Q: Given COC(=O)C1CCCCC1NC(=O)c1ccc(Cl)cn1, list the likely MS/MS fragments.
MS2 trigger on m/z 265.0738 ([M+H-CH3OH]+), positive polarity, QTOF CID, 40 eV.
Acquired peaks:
77.0391 6 C6H5+
79.0543 45 C6H7+
81.0699 100 C6H9+
109.0648 45 C7H9O+
111.9951 16 C5H3ClN+
139.9899 4 C6H3ClNO+
